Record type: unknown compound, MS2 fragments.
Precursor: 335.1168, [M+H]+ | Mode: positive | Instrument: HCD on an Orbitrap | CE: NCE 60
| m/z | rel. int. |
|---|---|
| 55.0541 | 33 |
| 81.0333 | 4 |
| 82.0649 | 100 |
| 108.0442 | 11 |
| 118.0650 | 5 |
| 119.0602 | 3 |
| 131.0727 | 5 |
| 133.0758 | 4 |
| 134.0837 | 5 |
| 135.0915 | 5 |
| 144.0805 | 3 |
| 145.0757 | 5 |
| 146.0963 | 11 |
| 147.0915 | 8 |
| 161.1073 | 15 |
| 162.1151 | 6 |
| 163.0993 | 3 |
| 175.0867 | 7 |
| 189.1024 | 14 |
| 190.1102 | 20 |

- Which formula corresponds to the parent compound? C15H18N4O3S
- Elucidated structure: Cn1cc(S(=O)(=O)Nc2ccc(N3CCCCC3=O)cc2)cn1
